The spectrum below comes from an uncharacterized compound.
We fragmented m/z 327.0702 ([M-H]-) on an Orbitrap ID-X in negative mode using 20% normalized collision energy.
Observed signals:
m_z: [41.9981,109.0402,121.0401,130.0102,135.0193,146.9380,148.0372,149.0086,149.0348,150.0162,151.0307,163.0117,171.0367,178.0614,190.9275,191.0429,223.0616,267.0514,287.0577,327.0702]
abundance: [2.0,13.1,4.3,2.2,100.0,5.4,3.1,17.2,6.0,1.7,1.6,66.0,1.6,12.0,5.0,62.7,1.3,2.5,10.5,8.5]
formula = C13H11F3N4O3
smiles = c1cc(=O)n(C(C)C(=O)Nc2ncccc2O)nc1C(F)(F)F
